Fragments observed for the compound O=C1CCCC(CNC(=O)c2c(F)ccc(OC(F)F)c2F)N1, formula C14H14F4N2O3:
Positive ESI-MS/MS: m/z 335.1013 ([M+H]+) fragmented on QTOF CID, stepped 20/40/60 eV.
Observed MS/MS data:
(317.0914, 1.000)
(207.0069, 0.827)
(157.0103, 0.603)
(335.1020, 0.384)
(129.0152, 0.113)
(112.0761, 0.103)
(101.0205, 0.065)
(95.0497, 0.049)
(69.0701, 0.039)
(70.0653, 0.037)
(224.0339, 0.036)
(319.0884, 0.031)
(94.0655, 0.030)
(67.0543, 0.029)
(260.0567, 0.029)
